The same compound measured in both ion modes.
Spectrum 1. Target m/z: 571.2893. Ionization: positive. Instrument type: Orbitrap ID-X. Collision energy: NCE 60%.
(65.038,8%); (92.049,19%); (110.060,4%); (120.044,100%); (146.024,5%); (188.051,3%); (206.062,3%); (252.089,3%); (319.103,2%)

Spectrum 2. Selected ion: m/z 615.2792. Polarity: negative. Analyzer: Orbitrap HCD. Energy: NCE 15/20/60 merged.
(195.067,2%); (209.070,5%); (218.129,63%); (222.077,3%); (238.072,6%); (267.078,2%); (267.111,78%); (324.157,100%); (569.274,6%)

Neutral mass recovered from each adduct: 570.2820 from 571.2893 as [M+H]+; 570.2810 from 615.2792 as [M+HCOO]-.
{"formula": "C29H34N10O3", "fragments": "from the [M+HCOO]- precursor, 569.274 C29H33N10O3-, 267.111 C12H11N8-", "class": "Benzenoids > Benzene and substituted derivatives > N-phenylureas", "smiles": "O=C(Nc1ccc(C(=O)N2CCN(C)CC2)cc1)Nc1ccc(-c2nc(N3CCOCC3)c3nnn(CC)c3n2)cc1"}
